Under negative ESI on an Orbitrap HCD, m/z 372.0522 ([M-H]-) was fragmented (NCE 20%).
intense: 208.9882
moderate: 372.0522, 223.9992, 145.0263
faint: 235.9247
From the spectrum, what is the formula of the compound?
C16H14F3NO4S
Compound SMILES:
O=C(O)C(Cc1ccccc1)NS(=O)(=O)c1ccccc1C(F)(F)F
